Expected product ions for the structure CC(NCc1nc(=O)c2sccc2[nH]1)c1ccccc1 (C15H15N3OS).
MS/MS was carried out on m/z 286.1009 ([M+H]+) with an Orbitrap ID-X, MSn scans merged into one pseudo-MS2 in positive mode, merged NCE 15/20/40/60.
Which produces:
64.018 20
79.054 13
95.049 11
105.070 81
135.001 21
135.985 14
138.001 12
153.012 17
165.012 13
182.038 100
183.022 19
286.101 15
